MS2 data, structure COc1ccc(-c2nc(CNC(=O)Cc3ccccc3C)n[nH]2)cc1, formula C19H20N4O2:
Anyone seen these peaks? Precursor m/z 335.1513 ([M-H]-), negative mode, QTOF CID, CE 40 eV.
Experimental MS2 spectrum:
  {118.0298, 10}
  {188.0705, 100}
  {203.0943, 22} [C10H11N4O-]
  {320.1266, 3} [C18H16N4O2-]
Ion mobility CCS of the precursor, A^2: 201.7
